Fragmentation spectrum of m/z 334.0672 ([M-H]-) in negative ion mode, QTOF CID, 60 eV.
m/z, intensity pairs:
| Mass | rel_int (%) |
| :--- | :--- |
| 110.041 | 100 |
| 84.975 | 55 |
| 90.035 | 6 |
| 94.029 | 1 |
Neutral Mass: 335.0740
Formula: C15H14FN3O3S
Precursor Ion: C15H13FN3O3S-
Smiles: Cc1cc(C(=O)N2CSCC2C(=O)Nc2cccc(F)c2)on1
Name: N-(3-fluorophenyl)-3-(3-methyl-1,2-oxazole-5-carbonyl)-1,3-thiazolidine-4-carboxamide
